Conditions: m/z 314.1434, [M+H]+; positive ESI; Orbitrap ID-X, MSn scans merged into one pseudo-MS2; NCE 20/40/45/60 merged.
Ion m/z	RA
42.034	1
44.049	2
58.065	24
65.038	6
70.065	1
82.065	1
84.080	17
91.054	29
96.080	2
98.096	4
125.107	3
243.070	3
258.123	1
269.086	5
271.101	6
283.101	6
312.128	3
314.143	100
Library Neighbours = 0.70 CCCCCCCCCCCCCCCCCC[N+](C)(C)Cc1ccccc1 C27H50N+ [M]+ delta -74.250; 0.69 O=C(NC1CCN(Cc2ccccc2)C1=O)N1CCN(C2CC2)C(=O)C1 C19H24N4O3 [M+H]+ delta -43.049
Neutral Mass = 313.1361
Formula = C16H19N5S
Rdbe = 10
Smiles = CN1CCCC(c2nnc3sc(Cc4ccccc4)nn23)C1
